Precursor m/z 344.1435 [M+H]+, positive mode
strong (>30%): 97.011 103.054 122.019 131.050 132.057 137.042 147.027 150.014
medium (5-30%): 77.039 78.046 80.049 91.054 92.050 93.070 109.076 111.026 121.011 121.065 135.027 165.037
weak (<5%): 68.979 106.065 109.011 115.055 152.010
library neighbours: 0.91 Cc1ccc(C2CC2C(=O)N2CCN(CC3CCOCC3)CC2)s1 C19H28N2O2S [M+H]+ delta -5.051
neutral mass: 343.1354
formula: C18H21N3O2S
name: 3-{[2-(5-methylthiophen-2-yl)cyclopropyl]formamido}-N-[(pyridin-3-yl)methyl]propanamide
smiles: Cc1ccc(C2CC2C(=O)NCCC(=O)NCc2cccnc2)s1
instrument: Bruker timsTOF Pro 2
collision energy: 60 eV
ccs: 174.7
